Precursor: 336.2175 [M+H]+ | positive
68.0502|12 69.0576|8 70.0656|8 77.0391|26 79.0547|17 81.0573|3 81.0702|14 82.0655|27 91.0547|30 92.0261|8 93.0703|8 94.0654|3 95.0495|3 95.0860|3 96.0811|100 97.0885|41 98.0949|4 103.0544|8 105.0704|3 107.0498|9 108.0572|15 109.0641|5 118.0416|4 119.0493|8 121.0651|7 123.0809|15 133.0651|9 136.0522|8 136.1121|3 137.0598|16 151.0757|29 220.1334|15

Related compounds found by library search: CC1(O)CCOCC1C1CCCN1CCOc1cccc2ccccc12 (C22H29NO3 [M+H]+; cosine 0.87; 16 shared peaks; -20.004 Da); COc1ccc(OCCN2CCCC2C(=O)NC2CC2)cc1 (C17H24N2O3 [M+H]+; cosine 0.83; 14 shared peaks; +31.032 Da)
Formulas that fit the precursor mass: C19H29NO4 (+1.7 ppm), C16H30FNO5 (-1.7 ppm), C12H26F5N5 (-1.8 ppm), C16H33NO4S (-8.4 ppm), C15H25N7O2 (+9.7 ppm); 17 CHNOPSFCl formulas within 10 ppm
From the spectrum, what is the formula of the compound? C19H29NO4
Determine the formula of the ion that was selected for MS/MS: C19H30NO4+
Fingerprint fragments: 77.0391 = phenyl
Compound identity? 3-{1-[2-(3-methoxyphenoxy)ethyl]pyrrolidin-2-yl}-4-methyloxan-4-ol
Which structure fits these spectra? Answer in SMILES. c1(OC)cccc(OCCN2CCCC2C2COCCC2(C)O)c1
Instrument: Bruker timsTOF Pro 2
Energy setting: 60 eV
Collision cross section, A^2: 180.5
